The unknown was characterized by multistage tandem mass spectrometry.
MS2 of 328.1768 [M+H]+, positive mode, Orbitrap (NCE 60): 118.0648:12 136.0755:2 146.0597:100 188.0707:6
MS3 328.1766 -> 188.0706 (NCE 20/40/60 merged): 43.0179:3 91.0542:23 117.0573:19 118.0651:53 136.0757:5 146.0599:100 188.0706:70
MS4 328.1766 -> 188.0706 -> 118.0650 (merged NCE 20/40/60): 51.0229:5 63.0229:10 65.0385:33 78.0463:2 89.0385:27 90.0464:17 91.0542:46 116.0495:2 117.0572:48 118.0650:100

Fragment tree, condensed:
C17H22N5O2+ -(C6H12N4)-> C11H10NO2+ -(C3H2O2)-> C8H8N+
FORMULA	C17H21N5O2
SMILES	C(C)c1nc(C(C)NC(=O)c2ccc3c(c2)CCN3C(C)=O)n[nH]1
